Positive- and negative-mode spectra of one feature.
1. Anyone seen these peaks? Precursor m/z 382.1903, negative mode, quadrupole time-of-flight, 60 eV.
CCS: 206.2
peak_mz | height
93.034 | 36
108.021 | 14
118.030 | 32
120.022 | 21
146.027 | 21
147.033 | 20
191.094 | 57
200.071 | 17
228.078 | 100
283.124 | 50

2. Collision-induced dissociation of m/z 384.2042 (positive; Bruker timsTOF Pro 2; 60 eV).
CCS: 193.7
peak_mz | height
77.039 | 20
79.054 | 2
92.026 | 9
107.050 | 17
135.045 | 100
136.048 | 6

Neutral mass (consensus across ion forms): 383.1976 from 382.1903 as [M-H]-, 383.1969 from 384.2042 as [M+H]+
formula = C20H25N5O3
fragments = from the [M-H]- precursor, 228.078 C12H10N3O2-, 191.094 C9H11N4O-, 120.022 C5H2N3O-, 118.030 C7H4NO-, 93.034 C6H5O-
smiles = COc1ccc(C(=O)Nc2c[nH]nc2C2CCCN(C(=O)NC3CC3)C2)cc1
